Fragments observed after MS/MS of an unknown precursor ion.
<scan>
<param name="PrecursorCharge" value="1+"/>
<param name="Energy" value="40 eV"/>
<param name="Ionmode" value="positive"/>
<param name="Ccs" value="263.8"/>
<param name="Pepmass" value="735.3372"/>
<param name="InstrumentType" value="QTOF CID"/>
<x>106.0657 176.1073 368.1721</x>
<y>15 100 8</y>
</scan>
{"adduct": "[2M+H]+", "formula": "C19H21N5O3", "smiles": "CC(C)C(=O)Nc1ccc(CNC(=O)c2cnc3c(cnn3C)c2O)cc1"}
